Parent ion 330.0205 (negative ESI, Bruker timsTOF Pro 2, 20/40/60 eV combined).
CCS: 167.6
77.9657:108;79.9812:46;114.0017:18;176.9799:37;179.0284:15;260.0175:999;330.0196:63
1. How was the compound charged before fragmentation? [M-H]-
2. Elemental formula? C9H12F3N3O3S2
3. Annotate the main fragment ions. 260.0175 C8H10N3O3S2-; 79.9812 H2NO2S-; 77.9657 NO2S-
4. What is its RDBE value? 4
5. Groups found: alcohol; sulfonamide; pyrrolidine; thiazole; trifluoromethyl
6. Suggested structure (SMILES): Cc1nc(N2CCC(O)(C(F)(F)F)C2)sc1S(N)(=O)=O
7. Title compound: 2-[3-hydroxy-3-(trifluoromethyl)pyrrolidin-1-yl]-4-methyl-1,3-thiazole-5-sulfonamide
